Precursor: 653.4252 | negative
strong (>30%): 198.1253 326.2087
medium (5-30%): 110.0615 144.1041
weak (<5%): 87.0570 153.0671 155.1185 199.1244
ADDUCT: [2M-H]-
FORMULA: C16H29N3O4
GROUPS: carboxylic acid; amide; urea; piperidine
SMILES: N(C(=O)C1CCN(C(=O)N(C)C)CC1)C(CC)(CC)CC(=O)O
INSTRUMENT: Bruker timsTOF Pro 2
COLLISION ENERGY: 60 eV
CCS: 260.4
